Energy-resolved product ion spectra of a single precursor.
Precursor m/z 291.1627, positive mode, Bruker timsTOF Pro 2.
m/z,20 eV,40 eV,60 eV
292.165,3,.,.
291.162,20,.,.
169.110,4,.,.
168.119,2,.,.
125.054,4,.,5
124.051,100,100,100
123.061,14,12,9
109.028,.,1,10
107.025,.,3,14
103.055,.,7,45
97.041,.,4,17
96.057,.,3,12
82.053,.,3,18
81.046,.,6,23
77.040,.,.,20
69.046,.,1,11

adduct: [M+H]+
fragments: 124.051 C5H6N3O+; 123.061 C8H8F+; 109.028 C4H3N3O+; 107.025 C5H3N2O+; 82.053 C4H6N2+; 69.046 C3H5N2+
formula: C15H19FN4O
smiles: CCN(C(=O)Nc1cnn(C)c1)C(C)c1ccc(F)cc1
name: 1-ethyl-1-[1-(4-fluorophenyl)ethyl]-3-(1-methyl-1H-pyrazol-4-yl)urea
